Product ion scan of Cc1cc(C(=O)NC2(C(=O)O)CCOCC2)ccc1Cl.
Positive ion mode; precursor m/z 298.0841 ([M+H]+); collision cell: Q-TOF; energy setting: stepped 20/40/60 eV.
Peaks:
153.011[100] | 125.016[48]
100.076[13] | 89.039[13]
99.000[6] | 90.046[5]
